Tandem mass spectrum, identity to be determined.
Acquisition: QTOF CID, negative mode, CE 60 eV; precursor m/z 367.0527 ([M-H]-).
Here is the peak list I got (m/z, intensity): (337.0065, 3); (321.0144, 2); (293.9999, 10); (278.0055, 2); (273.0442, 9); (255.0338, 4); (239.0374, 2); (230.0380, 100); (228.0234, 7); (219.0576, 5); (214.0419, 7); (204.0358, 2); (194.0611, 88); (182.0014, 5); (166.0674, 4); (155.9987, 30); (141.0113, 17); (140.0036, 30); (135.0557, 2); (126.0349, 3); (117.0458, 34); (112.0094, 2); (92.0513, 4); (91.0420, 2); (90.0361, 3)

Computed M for [M-H]-: 367.0527 + 1.0073 = 368.0600
Candidates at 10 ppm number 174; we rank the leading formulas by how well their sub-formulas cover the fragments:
C14H11ClF2N6O2 -0.1 ppm, 100%
C13H11F2N6O3P +0.4 ppm, 100%
C16H17ClN2O4S +0.6 ppm, 100%
C15H9FN8OS -1.2 ppm, 100%
Product-ion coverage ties C16H17ClN2O4S with C14H11ClF2N6O2; formula assigned as C16H17ClN2O4S (+0.6 ppm, RDBE 9).
Working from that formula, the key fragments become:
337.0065 C14H10ClN2O4S-, loss of C2H6
293.9999 C13H9ClNO3S-, loss of C3H7NO
141.0113 C7H6ClO-, loss of C9H10N2O3S
117.0458 C7H5N2-, loss of C9H11ClO4S
92.0513 C6H6N-, loss of C10H10ClNO4S
Possible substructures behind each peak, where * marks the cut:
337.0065 *Oc1cc(C)c(Cl)cc1S(=O)(=O)Nc1ccccc1C(N)=O
293.9999 *Oc1cc(C)c(Cl)cc1S(=O)(=O)Nc1ccccc1*
141.0113 *Oc1cc(C)c(Cl)cc1*
92.0513 *Nc1ccccc1*
Final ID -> CCOc1cc(C)c(Cl)cc1S(=O)(=O)Nc1ccccc1C(N)=O | C16H17ClN2O4S
